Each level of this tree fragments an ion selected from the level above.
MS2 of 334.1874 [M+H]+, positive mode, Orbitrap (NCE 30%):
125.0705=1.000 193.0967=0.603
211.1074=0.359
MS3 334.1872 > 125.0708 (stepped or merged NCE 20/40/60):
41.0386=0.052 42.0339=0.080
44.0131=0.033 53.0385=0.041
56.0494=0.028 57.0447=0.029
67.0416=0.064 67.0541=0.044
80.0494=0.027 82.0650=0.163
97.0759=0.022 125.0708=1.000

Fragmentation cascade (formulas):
C16H24N5O3+ -(C10H15N3O2)-> C6H9N2O+
formula: C16H23N5O3
smiles: CC1=NNC(=O)C1CCNC(=O)c1nn(C)c2c1CC(C)OC2C
